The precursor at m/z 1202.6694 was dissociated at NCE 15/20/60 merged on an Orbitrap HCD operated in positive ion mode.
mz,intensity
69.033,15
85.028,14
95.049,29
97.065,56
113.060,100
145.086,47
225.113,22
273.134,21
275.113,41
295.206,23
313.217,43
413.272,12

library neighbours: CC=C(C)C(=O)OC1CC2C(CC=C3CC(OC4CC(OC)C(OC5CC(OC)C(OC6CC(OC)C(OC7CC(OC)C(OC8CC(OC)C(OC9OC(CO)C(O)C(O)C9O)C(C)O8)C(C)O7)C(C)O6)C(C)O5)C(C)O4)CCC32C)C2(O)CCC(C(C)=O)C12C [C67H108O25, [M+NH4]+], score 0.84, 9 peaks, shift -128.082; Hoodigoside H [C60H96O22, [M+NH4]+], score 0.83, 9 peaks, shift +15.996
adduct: [M+NH4]+
formula: C60H96O23
fragments: 313.217 C21H29O2+; 275.113 C12H19O7+; 113.060 C6H9O2+; 97.065 C6H9O+; 95.049 C6H7O+
rdbe: 13
class: Steroidal glycosides
groups: ester; ketone; alcohol; methoxy; glycoside; steroid-type tetracycle
smiles: CC=C(C)C(=O)OC1CC2C(CC=C3CC(OC4CC(OC)C(OC5CC(OC)C(OC6OC(C)C(OC7CC(OC)C(OC8OC(CO)C(O)C(O)C8O)C(C)O7)C(OC)C6O)C(C)O5)C(C)O4)CCC32C)C2(O)CCC(C(C)=O)C12C
name: Hoodigoside G
reported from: Hoodia gordonii
